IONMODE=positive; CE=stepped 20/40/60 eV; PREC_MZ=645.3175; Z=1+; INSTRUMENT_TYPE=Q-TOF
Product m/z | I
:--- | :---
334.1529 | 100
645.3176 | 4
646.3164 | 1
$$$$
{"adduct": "[2M+Na]+", "neutral_mass": "311.1634", "formula": "C18H21N3O2", "fragments": "334.1529 C18H21N3NaO2+"}
